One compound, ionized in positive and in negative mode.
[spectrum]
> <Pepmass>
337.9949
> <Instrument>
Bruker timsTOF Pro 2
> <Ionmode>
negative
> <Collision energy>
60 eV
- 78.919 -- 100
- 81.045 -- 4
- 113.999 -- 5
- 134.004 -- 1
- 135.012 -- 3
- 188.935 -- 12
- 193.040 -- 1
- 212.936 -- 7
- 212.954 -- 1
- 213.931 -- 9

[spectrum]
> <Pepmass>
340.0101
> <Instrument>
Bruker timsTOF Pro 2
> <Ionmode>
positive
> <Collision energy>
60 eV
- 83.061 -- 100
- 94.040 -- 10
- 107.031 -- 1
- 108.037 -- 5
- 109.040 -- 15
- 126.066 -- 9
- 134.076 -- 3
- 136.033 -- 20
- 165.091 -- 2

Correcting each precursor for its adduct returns 339.0022 from 337.9949 as [M-H]-, 339.0028 from 340.0101 as [M+H]+.
Give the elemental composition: C13H11BrFN3O2
Base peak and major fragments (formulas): from the [M-H]- precursor, 213.931 C7H2BrFNO-, 212.936 C8H3BrFO-, 188.935 C6H3BrFO-, 81.045 C4H5N2-, 78.919 Br-
Tentative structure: Cn1nccc1C(=O)NC1COc2cc(F)c(Br)cc21
